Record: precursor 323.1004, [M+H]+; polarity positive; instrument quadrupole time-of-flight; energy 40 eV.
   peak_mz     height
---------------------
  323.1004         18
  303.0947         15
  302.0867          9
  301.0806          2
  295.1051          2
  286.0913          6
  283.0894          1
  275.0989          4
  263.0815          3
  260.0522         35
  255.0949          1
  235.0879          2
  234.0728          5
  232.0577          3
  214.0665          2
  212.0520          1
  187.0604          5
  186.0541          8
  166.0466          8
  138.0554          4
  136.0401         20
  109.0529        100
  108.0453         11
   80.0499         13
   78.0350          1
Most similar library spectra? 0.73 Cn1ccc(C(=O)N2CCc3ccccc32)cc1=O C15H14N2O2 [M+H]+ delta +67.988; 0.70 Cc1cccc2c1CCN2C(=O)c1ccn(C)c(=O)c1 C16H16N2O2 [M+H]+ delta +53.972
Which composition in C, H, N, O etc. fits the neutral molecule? C16H13F3N2O2
Peak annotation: 303.0947 C16H13F2N2O2+; 302.0867 C16H12F2N2O2+; 260.0522 C14H8F2NO2+; 136.0401 C7H6NO2+; 80.0499 C5H6N+
Sum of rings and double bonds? 10
Detected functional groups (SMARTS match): amide; benzene ring; pyridine; trifluoromethyl
Predicted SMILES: Cn1ccc(C(=O)N2CCc3c2cccc3C(F)(F)F)cc1=O
